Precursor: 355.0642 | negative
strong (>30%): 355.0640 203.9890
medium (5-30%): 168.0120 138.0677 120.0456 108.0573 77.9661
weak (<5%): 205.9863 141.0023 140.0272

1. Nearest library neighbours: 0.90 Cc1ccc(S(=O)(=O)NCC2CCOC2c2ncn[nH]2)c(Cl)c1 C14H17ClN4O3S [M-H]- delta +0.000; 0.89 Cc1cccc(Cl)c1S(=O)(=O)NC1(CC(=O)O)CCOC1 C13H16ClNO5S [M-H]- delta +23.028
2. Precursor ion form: [M-H]-
3. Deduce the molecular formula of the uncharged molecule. C14H17ClN4O3S
4. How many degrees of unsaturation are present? 8
5. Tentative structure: c1cc(C)c(S(=O)(=O)NCC2CCOC2c2ncn[nH]2)c(Cl)c1
6. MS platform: Bruker timsTOF Pro 2
7. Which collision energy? stepped 20/40/60 eV
8. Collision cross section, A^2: 174.0
